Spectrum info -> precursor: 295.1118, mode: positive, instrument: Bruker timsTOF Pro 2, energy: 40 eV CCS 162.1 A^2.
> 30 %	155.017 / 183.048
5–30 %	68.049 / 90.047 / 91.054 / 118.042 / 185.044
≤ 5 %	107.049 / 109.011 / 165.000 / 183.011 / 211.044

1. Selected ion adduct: [M+H]+
2. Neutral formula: C14H18N2O3S
3. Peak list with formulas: 183.048 C9H11O2S+, 155.017 C7H7O2S+, 118.042 C8H6O+
4. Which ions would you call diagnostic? 91.054 = benzyl/tropylium
5. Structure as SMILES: CCS(=O)(=O)c1cccc(CC(=O)NC(C)CC#N)c1
